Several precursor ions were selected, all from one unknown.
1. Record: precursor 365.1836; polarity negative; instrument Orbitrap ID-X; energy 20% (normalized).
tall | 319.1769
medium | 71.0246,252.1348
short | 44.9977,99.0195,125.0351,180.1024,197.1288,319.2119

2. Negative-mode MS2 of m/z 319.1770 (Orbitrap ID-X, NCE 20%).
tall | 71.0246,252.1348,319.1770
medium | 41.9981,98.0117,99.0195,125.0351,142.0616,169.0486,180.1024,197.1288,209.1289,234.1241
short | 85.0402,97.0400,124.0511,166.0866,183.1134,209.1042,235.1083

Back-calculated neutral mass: 320.1854 from 365.1836 as [M+HCOO]-; 320.1843 from 319.1770 as [M-H]-.
1. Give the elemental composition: C16H24N4O3
2. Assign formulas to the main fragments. from the [M+HCOO]- precursor, 319.1769 C16H23N4O3-; 71.0246 C2H3N2O-
3. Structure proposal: CC(NC(=O)C1CCCCC1)C(=O)NCc1nc(C2CC2)no1
